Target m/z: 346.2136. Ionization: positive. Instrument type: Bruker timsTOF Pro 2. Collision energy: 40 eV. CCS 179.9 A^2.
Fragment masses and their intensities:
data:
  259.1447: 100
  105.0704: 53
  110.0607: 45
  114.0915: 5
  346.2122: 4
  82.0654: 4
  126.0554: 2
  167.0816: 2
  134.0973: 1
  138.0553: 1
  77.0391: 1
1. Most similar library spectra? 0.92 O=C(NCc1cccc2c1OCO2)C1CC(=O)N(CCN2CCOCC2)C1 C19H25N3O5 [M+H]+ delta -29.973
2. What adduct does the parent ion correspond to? [M+H]+
3. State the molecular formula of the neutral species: C19H27N3O3
4. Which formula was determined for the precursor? C19H28N3O3+
5. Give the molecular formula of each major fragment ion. 259.1447 C15H19N2O2+; 114.0915 C6H12NO+; 110.0607 C6H8NO+; 105.0704 C8H9+; 82.0654 C5H8N+
6. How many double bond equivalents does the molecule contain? 8
7. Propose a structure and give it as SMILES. Cc1ccccc1CNC(=O)C1CC(=O)N(CCN2CCOCC2)C1
